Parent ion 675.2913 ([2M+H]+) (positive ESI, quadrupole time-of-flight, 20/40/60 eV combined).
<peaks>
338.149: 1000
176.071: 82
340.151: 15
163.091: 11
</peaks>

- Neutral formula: C19H19N3O3
- Predicted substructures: amide, lactam, benzene ring, pyridine
- Elucidated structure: CC(NC(=O)C1CC1c1cccnc1)c1ccc2c(c1)NC(=O)CO2
